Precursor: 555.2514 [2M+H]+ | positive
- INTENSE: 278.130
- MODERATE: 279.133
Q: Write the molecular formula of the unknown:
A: C14H16FN3O2
Q: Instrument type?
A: Bruker timsTOF Pro 2
Q: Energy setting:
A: 20 eV
Q: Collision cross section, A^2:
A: 224.8
